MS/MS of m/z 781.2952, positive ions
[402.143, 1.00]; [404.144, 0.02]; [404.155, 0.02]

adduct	[2M+Na]+
formula	C21H21N3O4
fragments	402.143 C21H21N3NaO4+
instrument	Bruker timsTOF Pro 2
collision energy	20 eV
ccs	282.5
